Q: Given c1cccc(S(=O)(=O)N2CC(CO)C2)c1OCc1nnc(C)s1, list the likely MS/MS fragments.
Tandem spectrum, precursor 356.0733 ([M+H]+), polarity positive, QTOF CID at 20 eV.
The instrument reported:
intense (30-100%): 269.006 [C10H9N2O3S2+] 356.074 [C14H18N3O4S2+] | moderate (5-30%): 113.018 [C4H5N2S+] 200.087 207.059 [C10H11N2OS+] | faint (0-5%): 100.077 205.044 [C10H9N2OS+] 206.051 [C10H10N2OS+] 298.032 [C11H12N3O3S2+]
CCS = 173.8
